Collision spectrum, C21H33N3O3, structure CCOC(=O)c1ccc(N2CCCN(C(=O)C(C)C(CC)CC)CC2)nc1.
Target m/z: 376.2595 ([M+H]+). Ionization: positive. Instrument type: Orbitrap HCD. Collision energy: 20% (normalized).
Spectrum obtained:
[
57.0699 ... 47%
99.1168 ... 5%
250.1551 ... 92%
330.2177 ... 6%
376.2592 ... 100%
]
